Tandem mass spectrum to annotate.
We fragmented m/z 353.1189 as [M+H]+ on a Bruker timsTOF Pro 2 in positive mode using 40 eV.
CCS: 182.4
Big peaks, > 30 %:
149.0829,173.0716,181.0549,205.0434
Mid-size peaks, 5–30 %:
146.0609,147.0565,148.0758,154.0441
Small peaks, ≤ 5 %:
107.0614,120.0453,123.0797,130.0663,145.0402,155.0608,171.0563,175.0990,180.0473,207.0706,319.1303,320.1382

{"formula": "C17H16N6OS", "smiles": "Cc1cc(C)n2nc(SC(C)c3nc4ccccc4c(=O)[nH]3)nc2n1"}
